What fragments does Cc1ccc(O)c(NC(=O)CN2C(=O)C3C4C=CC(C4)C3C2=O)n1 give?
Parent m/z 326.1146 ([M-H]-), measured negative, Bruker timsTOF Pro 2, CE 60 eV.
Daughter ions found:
strong (>30%): 96.010 123.057
medium (5-30%): 133.040
weak (<5%): 149.038
